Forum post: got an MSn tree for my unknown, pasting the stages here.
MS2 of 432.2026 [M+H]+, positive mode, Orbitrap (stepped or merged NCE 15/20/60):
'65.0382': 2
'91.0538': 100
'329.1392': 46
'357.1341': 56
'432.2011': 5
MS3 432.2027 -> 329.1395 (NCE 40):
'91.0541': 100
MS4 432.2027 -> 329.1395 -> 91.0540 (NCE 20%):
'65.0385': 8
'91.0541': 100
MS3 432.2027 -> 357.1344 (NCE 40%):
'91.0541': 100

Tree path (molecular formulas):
C24H26N5O3+ -(C4H9NO2)-> C20H17N4O+ -(C13H10N4O)-> C7H7+
C24H26N5O3+ -(C3H9NO)-> C21H17N4O2+
Formula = C24H25N5O3
Name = 2-{4-BENZYL-5-METHYL-7-OXO-2-PHENYL-4H,7H-[1,2,4]TRIAZOLO[1,5-A]PYRIMIDIN-6-YL}-N-(2-METHOXYETHYL)ACETAMIDE
Smiles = C(C(=O)NCCOC)c1c(C)n(Cc2ccccc2)c2nc(-c3ccccc3)nn2c1=O
